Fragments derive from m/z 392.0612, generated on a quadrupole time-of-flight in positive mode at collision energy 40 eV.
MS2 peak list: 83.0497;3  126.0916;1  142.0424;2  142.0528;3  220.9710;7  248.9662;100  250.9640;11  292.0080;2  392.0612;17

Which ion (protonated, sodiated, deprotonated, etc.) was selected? [M+H]+. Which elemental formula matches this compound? C17H18BrN3O3. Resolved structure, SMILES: O=C(c1ccc(-n2cc(Br)cn2)cc1)N1CCOCC12CCOC2. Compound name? 6-[4-(4-bromo-1H-pyrazol-1-yl)benzoyl]-2,9-dioxa-6-azaspiro[4.5]decane.
